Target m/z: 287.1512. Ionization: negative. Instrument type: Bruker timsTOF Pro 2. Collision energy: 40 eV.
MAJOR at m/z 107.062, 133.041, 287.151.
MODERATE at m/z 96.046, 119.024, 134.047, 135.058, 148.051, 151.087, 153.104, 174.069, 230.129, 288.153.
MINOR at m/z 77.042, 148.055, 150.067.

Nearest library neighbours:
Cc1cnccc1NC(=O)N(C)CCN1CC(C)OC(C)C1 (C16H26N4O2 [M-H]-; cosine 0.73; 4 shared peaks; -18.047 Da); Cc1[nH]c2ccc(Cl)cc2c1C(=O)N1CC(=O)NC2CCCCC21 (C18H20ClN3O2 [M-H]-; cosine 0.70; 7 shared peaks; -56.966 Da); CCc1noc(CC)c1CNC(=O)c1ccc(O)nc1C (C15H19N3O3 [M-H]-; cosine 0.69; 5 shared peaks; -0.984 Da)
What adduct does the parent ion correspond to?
[M-H]-
Mass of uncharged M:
288.1586
Candidate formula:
C15H20N4O2
Identify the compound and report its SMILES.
CN1CC2C(CCCN2C(=O)c2c[nH]nc2C2CC2)C1=O
